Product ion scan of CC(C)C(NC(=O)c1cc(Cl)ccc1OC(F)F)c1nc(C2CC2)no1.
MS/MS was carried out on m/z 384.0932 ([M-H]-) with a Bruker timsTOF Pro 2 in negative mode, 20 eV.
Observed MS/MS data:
MZ,relative abundance
126.9957,2.6
139.0511,2.6
249.0441,4.5
267.0542,7.2
334.0966,100.0
384.0932,5.4
Collision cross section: 188.1
